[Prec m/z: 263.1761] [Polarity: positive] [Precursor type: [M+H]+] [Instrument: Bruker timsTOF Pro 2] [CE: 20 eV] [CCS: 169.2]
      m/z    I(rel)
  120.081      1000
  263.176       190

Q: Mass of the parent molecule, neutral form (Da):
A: 262.1681
Q: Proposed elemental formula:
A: C15H22N2O2
Q: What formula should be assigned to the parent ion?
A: C15H23N2O2+
Q: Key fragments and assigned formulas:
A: 120.081 C8H10N+
Q: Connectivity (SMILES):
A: CN(CC(=O)NC1CCC(O)CC1)c1ccccc1
